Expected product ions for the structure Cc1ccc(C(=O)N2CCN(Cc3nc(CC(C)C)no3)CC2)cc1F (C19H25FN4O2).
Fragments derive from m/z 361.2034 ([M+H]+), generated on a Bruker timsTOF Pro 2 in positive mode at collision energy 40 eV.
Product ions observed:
109.046;7 = C7H6F+
137.041;100 = C8H6FO+
180.083;11 = C10H11FNO+
206.098;3 = C12H13FNO+
235.125;18 = C13H16FN2O+
